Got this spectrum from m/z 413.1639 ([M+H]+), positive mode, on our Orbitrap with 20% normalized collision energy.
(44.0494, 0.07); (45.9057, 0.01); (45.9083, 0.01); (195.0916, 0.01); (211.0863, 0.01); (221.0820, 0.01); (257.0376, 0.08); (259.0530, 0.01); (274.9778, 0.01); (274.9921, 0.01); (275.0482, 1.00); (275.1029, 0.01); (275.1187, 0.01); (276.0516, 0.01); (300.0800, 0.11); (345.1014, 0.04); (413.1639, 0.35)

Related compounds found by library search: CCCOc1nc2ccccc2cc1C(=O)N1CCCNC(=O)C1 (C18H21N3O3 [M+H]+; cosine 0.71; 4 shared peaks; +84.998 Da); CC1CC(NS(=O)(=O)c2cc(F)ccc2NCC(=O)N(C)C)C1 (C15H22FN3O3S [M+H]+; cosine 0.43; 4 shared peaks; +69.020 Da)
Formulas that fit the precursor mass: C12H28Cl2F2N6O3 (-0.4 ppm), C21H24N4O3S (-0.7 ppm), C14H24N10OS2 (-2.4 ppm), C17H27ClF2N2O5 (-2.5 ppm); 77 CHNOPSFCl formulas within 5 ppm
Molecular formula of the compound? C21H24N4O3S
Predicted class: Organoheterocyclic compounds > Benzimidazoles > Phenylbenzimidazoles
Translate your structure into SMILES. CN(CC(=O)NC1CCCC1)S(=O)(=O)c1ccc2nc(-c3ccccc3)[nH]c2c1
Which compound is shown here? N-CYCLOPENTYL-2-(N-METHYL2-PHENYL-1H-1,3-BENZODIAZOLE-5-SULFONAMIDO)ACETAMIDE
